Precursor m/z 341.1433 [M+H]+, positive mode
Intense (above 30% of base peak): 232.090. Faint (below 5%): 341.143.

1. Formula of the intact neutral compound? C18H20N4OS
2. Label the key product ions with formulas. 232.090 C12H14N3S+
3. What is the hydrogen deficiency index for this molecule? 11
4. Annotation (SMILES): Cc1cnccc1OCC1CCN(c2nc3cnccc3s2)CC1
5. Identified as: 3-methyl-4-[(1-{[1,3]thiazolo[4,5-c]pyridin-2-yl}piperidin-4-yl)methoxy]pyridine
6. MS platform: Orbitrap ID-X
7. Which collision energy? 20% (normalized)
